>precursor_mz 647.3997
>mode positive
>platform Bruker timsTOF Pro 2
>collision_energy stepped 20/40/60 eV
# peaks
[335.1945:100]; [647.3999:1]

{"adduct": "[2M+Na]+", "neutral_mass": "312.2049", "formula": "C16H28N2O4"}
